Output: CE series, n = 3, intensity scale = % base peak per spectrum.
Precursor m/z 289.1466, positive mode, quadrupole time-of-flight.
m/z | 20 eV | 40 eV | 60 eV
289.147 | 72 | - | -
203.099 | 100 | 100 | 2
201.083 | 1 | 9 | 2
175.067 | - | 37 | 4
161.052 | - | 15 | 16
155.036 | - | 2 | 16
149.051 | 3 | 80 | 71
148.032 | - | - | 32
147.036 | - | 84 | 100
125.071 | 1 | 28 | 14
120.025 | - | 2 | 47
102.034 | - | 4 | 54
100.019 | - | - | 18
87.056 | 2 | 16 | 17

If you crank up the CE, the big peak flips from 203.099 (C12H12FN2+) to 147.036 (C8H4FN2+).
1. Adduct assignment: [M+H]+
2. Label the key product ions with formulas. 203.099 C12H12FN2+; 175.067 C10H8FN2+; 161.052 C9H6FN2+; 149.051 C8H6FN2+; 147.036 C8H4FN2+; 125.071 C6H9N2O+; 120.025 C7H3FN+; 102.034 C7H4N+
3. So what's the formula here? C15H17FN4O
4. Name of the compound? 3-fluoro-4-[4-(2-oxoimidazolidin-1-yl)piperidin-1-yl]benzonitrile
5. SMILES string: N#Cc1ccc(N2CCC(N3CCNC3=O)CC2)c(F)c1
